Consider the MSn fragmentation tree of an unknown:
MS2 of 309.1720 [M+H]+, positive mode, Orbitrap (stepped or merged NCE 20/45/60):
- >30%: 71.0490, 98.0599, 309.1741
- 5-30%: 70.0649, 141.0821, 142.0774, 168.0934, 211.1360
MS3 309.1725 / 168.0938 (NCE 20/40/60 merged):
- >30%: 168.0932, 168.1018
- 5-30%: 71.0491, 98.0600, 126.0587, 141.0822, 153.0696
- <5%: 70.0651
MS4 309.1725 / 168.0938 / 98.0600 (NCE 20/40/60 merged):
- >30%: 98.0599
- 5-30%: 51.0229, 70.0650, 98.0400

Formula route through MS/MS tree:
C15H22FN4O2+, minus C7H11NO2 gives C8H11FN3+
Chemical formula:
C15H21FN4O2
Give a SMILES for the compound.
CCc1ncnc(N2CCN(C(=O)C3CCCO3)CC2)c1F
